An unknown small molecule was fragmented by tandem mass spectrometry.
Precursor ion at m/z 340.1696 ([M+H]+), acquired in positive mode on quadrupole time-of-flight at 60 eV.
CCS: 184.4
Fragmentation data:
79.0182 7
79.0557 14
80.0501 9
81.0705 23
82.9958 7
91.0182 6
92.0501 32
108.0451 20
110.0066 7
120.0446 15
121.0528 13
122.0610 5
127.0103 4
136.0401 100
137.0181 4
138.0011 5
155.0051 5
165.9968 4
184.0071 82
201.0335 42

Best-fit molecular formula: C16H25N3O3S
Structural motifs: amide; sulfonamide
Resolved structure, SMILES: C1CC2(C1)CN(C(=O)c1[nH]c(C)c(S(N)(=O)=O)c1C)C2C(C)C
